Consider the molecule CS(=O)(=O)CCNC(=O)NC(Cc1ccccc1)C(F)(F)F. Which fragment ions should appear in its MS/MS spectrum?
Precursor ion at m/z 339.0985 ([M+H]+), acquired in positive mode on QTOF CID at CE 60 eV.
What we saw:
+++ (30-100%)	109.045; 78.985 [CH3O2S+]
++ (5-30%)	107.017 [C3H7O2S+]; 95.017 [C2H7O2S+]; 124.043 [C3H10NO2S+]; 133.045; 127.036; 178.046 [C10H6F2N+]
CCS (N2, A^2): 164.6
